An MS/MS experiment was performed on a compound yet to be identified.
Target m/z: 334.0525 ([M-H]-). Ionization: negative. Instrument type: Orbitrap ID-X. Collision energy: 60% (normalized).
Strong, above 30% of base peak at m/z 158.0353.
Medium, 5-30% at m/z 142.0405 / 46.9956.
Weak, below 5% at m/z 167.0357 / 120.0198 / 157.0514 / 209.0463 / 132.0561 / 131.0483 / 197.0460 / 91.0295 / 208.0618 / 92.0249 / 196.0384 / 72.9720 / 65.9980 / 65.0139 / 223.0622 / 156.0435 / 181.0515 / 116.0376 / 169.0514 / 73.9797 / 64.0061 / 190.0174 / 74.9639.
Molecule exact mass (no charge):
335.0608
Formula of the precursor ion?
C14H13ClN5OS-
Which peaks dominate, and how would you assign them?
209.0463 C11H5N4O-, 120.0198 C5H2N3O-, 46.9956 CH3S-
Looking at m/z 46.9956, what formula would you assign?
CH3S-
What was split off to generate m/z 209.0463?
C3H8ClNS
Empirical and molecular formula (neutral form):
C14H14ClN5OS
Count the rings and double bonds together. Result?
10
Substructure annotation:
aniline nitrogen, thioether, benzene ring, imidazole, aryl chloride
Predicted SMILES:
CSCCNc1cnn(-c2nc3ccccc3[nH]2)c(=O)c1Cl
